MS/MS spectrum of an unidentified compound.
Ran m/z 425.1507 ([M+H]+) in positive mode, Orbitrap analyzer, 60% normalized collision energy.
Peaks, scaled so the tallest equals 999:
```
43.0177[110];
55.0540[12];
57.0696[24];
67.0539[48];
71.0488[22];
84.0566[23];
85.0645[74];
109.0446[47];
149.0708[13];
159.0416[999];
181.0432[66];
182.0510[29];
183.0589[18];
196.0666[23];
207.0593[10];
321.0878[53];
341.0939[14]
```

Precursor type [M+H]+; M(neutral) = 425.1507 - 1.0073 = 424.1434 Da.
Elemental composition C21H23F3N2O2S (+0.4 ppm, RDBE 10), picked from 107 formulas within 5 ppm.
The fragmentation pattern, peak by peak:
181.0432 C8H9N2OS+, loss of C13H15F3O
159.0416 C8H6F3+, loss of C13H18N2O2S
109.0446 C7H6F+, loss of C14H18F2N2O2S
85.0645 C5H9O+, loss of C16H15F3N2OS
67.0539 C5H7+, loss of C16H17F3N2O2S
43.0177 C2H3O+, loss of C19H21F3N2OS
Give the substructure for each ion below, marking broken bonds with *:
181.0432 *Sc1nc(=O)n(*)c2c1CCCC2
159.0416 *Cc1ccc(C(F)(F)F)cc1
85.0645 *CC1CCCO1
Pretty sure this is O=c1nc(SCc2ccc(C(F)(F)F)cc2)c2c(n1CC1CCCO1)CCCC2 - formula checks out as C21H23F3N2O2S.
